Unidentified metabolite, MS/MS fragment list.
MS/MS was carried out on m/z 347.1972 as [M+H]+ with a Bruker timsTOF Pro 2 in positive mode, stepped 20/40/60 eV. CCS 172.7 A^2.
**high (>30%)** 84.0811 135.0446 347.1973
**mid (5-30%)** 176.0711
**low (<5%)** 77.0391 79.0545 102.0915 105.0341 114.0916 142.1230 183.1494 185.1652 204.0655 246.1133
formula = C19H26N2O4
smiles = CC1CN(C2CCN(C(=O)Cc3ccc4c(c3)OCO4)CC2)CCO1
